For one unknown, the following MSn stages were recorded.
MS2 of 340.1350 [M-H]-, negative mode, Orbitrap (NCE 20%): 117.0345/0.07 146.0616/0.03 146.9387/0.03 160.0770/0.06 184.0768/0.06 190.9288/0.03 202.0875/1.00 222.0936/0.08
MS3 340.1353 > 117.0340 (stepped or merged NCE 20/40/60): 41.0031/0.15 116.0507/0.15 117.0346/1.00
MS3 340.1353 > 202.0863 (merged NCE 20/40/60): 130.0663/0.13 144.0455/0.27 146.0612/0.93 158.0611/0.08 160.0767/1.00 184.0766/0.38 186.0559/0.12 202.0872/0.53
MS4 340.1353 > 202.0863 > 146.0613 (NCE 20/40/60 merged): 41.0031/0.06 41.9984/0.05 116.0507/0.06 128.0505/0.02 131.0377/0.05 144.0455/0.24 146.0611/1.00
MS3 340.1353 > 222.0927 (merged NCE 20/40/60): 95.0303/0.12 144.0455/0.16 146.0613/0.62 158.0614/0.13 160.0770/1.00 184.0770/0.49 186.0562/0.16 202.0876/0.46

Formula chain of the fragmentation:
C20H19FNO3- -(C12H14FNO2)-> C8H5O-
C20H19FNO3- -(C8H7FO)-> C12H12NO2- -(C3H4O)-> C9H8NO-
Formula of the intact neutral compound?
C20H20FNO3
Assigned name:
N-[2-(1-benzofuran-2-yl)-2-hydroxypropyl]-3-(2-fluorophenyl)propanamide
Connectivity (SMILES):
CC(O)(CNC(=O)CCc1ccccc1F)c1cc2ccccc2o1
